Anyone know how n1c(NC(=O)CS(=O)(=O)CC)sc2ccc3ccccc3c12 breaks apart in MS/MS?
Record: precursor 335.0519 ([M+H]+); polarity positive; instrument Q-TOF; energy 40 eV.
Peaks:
- weak: 224.040	213.049 [C12H9N2S+]	199.045	168.068	173.030
- medium: 227.028 [C12H7N2OS+]	159.027
- strong: 200.041	201.048 [C11H9N2S+]
CCS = 250.2
